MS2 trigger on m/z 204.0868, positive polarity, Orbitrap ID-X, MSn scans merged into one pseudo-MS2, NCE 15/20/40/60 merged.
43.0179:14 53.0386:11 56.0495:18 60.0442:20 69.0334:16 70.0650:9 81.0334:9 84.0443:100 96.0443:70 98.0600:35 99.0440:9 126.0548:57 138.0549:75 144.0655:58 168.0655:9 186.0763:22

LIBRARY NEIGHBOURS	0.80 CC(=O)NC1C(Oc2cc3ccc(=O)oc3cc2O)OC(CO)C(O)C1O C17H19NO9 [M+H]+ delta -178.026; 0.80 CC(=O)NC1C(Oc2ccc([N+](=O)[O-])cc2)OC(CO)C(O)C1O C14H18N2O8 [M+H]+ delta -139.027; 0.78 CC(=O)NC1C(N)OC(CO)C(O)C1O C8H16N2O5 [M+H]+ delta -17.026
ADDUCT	[M+H-H2O]+
NEUTRAL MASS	221.0899
CANDIDATE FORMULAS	C8H15NO6 (+0.7 ppm), C9H19NOS2 (-3.2 ppm)
FORMULA	C8H15NO6
NP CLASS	Carbohydrates > Aminosugars and aminoglycosides > Aminosugars
SMILES	C1(CO)OC(O)C(NC(C)=O)C(O)C1O
REPORTED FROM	Homo sapiens, Escherichia coli, Caenorhabditis elegans
